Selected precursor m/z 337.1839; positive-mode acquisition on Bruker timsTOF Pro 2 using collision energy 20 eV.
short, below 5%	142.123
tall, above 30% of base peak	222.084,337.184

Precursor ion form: [M+H]+. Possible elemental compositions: C19H26ClFN2 (-0.7 ppm), C12H20N10O2 (-1.3 ppm), C17H22F2N4O (+1.4 ppm); 33 CHNOPSFCl formulas within 10 ppm. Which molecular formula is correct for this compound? C17H22F2N4O. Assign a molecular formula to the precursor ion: C17H23F2N4O+. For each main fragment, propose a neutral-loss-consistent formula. 222.084 C11H10F2N3+; 142.123 C8H16NO+. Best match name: 2-(difluoromethyl)-N-[2-(2,2-dimethylmorpholin-4-yl)ethyl]quinazolin-4-amine. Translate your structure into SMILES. CC1(C)CN(CCNc2nc(C(F)F)nc3ccccc23)CCO1.
